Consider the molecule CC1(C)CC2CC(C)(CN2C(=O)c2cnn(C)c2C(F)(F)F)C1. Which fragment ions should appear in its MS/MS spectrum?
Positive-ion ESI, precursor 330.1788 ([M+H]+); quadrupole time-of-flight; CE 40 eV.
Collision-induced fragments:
m=81.070 i=0.21 = C6H9+
m=95.086 i=0.31 = C7H11+
m=134.035 i=0.09 = C6H4N3O+
m=137.133 i=0.12 = C10H17+
m=174.048 i=0.18 = C6H6F2N3O+
m=177.028 i=1.00 = C6H4F3N2O+
m=310.172 i=0.14 = C16H22F2N3O+
m=330.179 i=0.13 = C16H23F3N3O+
CCS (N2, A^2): 167.7
